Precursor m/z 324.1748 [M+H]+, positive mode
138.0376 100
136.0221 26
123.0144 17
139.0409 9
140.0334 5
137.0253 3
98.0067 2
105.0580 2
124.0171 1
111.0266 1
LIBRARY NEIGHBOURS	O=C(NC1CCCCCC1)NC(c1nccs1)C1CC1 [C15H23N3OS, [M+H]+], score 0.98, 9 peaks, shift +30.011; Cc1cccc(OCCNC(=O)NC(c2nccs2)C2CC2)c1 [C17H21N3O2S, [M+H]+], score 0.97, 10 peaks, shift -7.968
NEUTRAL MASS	323.1667
FORMULA	C16H25N3O2S
FRAGMENTS	138.0376 C7H8NS+, 136.0221 C7H6NS+, 123.0144 C6H5NS+
SMILES	CC(C)C1OCCC1CNC(=O)NC(c1nccs1)C1CC1
INSTRUMENT	Bruker timsTOF Pro 2
COLLISION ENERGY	40 eV
CCS	179.1
